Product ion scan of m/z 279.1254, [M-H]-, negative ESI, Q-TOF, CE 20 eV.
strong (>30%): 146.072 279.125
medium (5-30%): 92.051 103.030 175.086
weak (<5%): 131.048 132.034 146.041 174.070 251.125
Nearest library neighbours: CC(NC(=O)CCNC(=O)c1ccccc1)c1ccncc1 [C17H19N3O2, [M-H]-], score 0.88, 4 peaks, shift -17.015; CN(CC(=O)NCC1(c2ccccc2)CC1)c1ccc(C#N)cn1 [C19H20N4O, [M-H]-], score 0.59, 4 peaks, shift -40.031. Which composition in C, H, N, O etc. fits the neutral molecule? C16H16N4O. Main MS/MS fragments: 175.086 C10H11N2O-, 146.072 C8H8N3-, 103.030 C6H3N2-, 92.051 C6H6N-. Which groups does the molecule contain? amide; aniline nitrogen; nitrile; benzene ring; pyridine. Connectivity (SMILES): CC(CNc1ccccc1)NC(=O)c1ccc(C#N)cn1.
